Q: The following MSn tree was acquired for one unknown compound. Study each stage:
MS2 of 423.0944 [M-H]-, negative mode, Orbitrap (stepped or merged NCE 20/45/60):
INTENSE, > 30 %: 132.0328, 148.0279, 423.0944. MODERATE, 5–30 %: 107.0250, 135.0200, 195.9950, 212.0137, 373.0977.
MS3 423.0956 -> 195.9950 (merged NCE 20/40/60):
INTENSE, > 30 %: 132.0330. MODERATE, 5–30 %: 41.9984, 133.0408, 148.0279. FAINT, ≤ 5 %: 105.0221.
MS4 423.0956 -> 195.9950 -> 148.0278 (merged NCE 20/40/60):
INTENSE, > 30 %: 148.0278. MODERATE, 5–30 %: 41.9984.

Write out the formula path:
C18H17F2N4O4S- -(C11H13F2N2O)-> C7H4N2O3S- -(OS)-> C7H4N2O2-
FORMULA: C18H18F2N4O4S
SMILES: O=c1[nH]c2ccc(S(=O)(=O)N3CCN(c4ccccc4OC(F)F)CC3)cc2[nH]1
